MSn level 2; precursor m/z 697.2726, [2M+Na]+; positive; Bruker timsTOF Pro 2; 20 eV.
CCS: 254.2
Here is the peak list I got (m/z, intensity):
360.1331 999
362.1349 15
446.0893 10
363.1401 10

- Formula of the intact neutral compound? C19H19N3O3
